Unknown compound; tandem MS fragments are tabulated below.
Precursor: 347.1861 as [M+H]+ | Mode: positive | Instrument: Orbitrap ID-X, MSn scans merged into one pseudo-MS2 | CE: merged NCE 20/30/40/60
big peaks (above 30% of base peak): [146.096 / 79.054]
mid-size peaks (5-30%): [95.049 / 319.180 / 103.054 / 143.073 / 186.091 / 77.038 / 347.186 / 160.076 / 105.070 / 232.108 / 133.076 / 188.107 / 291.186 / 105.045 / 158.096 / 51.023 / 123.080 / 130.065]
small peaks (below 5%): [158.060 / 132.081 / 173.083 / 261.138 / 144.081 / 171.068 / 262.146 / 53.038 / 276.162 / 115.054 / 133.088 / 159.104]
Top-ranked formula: C21H22N4O. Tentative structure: c1cccc2c1CCCN2C(=O)c1nnn(-c2ccc(CC)cc2)c1C.
